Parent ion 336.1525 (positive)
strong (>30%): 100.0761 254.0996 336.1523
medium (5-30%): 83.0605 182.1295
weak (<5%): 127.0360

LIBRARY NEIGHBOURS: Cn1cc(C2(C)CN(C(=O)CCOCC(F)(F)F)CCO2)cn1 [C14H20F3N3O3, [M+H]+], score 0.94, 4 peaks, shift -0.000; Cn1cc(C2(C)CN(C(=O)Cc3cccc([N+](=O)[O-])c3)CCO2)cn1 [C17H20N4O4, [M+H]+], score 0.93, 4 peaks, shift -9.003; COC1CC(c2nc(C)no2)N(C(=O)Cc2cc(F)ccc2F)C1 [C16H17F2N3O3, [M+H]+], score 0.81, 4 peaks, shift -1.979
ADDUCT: [M+H]+
FORMULA: C17H19F2N3O2
SMILES: Cn1cc(C2(C)CN(C(=O)Cc3cc(F)ccc3F)CCO2)cn1
INSTRUMENT: Bruker timsTOF Pro 2
COLLISION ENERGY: 20 eV
CCS: 166.7
